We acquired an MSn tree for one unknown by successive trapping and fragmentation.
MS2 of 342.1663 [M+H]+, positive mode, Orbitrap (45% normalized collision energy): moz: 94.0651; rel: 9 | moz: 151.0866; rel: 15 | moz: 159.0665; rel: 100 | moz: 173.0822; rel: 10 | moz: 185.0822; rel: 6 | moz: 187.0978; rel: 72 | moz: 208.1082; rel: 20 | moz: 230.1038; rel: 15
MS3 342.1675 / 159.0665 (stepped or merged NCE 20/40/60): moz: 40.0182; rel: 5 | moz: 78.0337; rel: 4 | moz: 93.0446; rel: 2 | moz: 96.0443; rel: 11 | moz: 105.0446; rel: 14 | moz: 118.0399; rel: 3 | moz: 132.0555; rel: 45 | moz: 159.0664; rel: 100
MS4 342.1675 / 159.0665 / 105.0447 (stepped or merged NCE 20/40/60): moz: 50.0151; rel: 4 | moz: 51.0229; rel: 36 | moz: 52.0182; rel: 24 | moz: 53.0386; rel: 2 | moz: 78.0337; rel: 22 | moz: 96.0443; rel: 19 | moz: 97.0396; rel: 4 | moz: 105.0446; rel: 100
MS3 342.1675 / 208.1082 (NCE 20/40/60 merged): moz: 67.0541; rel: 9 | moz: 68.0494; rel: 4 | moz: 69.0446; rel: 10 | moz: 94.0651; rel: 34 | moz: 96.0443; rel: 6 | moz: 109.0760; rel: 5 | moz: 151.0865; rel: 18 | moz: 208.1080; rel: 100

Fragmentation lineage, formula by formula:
C16H20N7O2+, minus C8H13N3O2 gives C8H7N4+, minus C2H2N2 gives C6H5N2+
C16H20N7O2+, minus C6H6N4 gives C10H14N3O2+
Proposed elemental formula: C16H19N7O2. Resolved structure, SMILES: N(c1ncnn2cccc12)C1CCN(c2cc(=O)n(C)c(=O)n2C)C1.
